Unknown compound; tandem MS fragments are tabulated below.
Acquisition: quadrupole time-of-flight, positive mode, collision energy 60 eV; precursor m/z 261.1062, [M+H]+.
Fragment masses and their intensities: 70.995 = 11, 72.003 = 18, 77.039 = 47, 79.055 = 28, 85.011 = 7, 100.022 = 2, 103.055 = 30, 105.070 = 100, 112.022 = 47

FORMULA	C14H16N2OS
SMILES	Cc1ccc(CC(=O)NCc2nc(C)cs2)cc1
